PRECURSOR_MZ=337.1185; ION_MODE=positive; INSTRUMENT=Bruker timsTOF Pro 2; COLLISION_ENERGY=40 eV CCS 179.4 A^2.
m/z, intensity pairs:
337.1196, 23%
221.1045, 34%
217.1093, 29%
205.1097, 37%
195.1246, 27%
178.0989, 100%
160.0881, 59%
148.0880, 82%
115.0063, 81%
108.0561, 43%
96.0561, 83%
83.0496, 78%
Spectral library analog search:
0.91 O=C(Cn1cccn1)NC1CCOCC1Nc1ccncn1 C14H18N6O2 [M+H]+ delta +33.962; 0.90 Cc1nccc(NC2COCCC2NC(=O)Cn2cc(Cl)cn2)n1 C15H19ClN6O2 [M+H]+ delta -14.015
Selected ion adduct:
[M+H]+
Molecular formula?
C14H17ClN6O2
Product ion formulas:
217.1093 C11H13N4O+; 115.0063 C4H4ClN2+; 108.0561 C5H6N3+; 96.0561 C4H6N3+; 83.0496 C5H7O+
Structure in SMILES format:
O=C(Cn1cc(Cl)cn1)NC1CCOCC1Nc1ccncn1
